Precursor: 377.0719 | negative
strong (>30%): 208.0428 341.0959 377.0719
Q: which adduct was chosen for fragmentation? [M+Cl]-. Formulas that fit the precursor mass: C14H22F3O2PS (-1.5 ppm), C18H18N2O3S (-3.8 ppm), C14H14N8OS (+4.0 ppm); 45 CHNOPSFCl formulas within 5 ppm. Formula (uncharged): C18H18N2O3S. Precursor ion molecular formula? C18H18ClN2O3S-. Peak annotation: 341.0959 C18H17N2O3S-, 208.0428 C10H10NO2S-. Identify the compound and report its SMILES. Cc1ccc(NC(=O)CS(=O)(=O)c2cn(C)c3ccccc23)cc1. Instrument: Orbitrap ID-X. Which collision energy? merged NCE 15/20/60.
